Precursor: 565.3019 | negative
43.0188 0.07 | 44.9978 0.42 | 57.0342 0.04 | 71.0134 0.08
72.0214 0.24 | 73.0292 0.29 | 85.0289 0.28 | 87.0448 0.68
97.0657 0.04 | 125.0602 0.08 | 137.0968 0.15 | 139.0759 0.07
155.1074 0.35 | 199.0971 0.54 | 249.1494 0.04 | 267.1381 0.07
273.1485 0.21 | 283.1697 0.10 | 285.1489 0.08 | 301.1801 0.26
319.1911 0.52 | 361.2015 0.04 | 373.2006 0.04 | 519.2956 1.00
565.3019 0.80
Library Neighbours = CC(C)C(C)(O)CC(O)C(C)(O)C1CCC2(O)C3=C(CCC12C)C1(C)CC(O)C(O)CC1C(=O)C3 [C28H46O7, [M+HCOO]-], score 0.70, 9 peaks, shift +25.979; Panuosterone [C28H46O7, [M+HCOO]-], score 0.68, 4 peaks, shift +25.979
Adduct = [M+HCOO]-
Candidate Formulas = C29H44O8 (+0.2 ppm), C25H48F4O2S2 (+1.0 ppm), C24H44F4O7 (+2.7 ppm), C24H46FN4O3PS (+4.7 ppm); 85 CHNOPSFCl formulas within 5 ppm
Formula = C29H44O8
Neutral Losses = CH2O2 (formic acid from the adduct) to 519.2956
Groups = lactone, ketone, alcohol, steroid-type tetracycle
Smiles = CC1OC(=O)C(C)C1CC(O)C(C)(O)C1CCC2(O)C3=CC(=O)C4CC(O)C(O)CC4(C)C3CCC12C
Name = Cyasterone
Main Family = Lamiaceae
Instrument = Orbitrap ID-X, MSn scans merged into one pseudo-MS2
Collision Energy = stepped or merged NCE 20/30/40/60
